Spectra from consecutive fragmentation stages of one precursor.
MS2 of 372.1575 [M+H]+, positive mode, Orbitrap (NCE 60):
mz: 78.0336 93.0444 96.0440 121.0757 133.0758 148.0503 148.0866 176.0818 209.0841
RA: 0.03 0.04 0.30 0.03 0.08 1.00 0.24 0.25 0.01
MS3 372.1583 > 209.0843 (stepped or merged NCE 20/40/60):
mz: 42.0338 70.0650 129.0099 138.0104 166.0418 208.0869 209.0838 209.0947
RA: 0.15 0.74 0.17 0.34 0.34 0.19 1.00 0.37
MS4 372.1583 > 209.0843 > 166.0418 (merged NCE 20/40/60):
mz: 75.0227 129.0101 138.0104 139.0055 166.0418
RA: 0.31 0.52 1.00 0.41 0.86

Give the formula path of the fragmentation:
C19H23ClN5O+ -(C8H9N3O)-> C11H14ClN2+ -(C2H5N)-> C9H9ClN+
1. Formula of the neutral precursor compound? C19H22ClN5O
2. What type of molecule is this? Piperazines
3. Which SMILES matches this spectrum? O=c1n(CCCN2CCN(c3cccc(Cl)c3)CC2)nc2ccccn12
4. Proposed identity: trazodone
